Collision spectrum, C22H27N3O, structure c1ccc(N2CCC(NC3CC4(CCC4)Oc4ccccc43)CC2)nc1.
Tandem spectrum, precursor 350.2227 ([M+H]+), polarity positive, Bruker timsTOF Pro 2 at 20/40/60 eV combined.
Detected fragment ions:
67.054 ... 21 "C5H7+" / 77.039 ... 64 "C6H5+" / 79.054 ... 47 "C6H7+" / 91.054 ... 310 "C7H7+" / 103.055 ... 27 "C8H7+" / 107.052 ... 380 / 115.054 ... 42 "C9H7+" / 116.060 ... 21 / 117.070 ... 100 "C9H9+" / 127.054 ... 93 "C10H7+" / 129.070 ... 40 "C10H9+" / 131.050 ... 816 "C9H7O+" / 144.057 ... 35 / 145.065 ... 139 "C10H9O+" / 145.101 ... 115 "C11H13+" / 158.073 ... 29 "C9H8N3+" / 161.108 ... 103 "C10H13N2+" / 173.096 ... 999 "C12H13O+" / 178.134 ... 213 "C10H16N3+"
CCS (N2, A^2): 181.4
